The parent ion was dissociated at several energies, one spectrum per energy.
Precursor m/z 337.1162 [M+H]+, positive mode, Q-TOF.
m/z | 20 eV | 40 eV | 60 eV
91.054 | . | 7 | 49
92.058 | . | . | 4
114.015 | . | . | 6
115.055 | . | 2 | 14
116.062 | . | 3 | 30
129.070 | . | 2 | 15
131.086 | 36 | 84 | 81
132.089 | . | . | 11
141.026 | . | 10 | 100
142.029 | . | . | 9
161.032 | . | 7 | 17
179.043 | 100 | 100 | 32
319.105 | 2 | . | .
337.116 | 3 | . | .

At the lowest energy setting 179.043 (C6H6F3N2O+) is the base peak; at the highest, 141.026 (C6H3F2N2+) is.
Assign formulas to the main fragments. 179.043 C6H6F3N2O+; 161.032 C6H4F3N2+; 141.026 C6H3F2N2+; 131.086 C10H11+; 129.070 C10H9+; 116.062 C9H8+; 115.055 C9H7+; 91.054 C7H7+. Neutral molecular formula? C17H15F3N2O2. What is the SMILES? O=C(Cc1ccc2c(c1)CCC2)Nc1cc(C(F)(F)F)c[nH]c1=O.
